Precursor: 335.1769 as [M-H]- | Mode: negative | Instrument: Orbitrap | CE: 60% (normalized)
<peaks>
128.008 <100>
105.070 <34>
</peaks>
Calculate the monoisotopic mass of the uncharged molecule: 336.1838
What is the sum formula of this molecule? C21H24N2O2
Equivalents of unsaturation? 11
Q: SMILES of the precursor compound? c1(N2CCCCC2=O)cc(NC(=O)Cc2cccc(C)c2)ccc1C
